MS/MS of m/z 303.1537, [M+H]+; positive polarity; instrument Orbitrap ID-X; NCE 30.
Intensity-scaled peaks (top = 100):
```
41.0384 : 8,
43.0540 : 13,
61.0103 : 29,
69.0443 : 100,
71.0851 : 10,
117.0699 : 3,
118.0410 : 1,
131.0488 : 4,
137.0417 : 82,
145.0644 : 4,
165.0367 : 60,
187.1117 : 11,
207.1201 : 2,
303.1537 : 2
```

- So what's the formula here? C17H22N2OS
- Which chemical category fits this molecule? Benzenoids > Phenol ethers
- Connectivity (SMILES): CCCCCOc1ccccc1C(=CSC)n1ccnc1
- Proper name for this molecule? Neticonazole
